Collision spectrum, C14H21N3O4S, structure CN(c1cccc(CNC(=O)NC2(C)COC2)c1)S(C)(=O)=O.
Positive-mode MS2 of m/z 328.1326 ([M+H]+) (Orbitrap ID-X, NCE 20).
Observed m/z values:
198.0583   2 / 218.1287   21 / 249.1472   3 / 328.1320   100
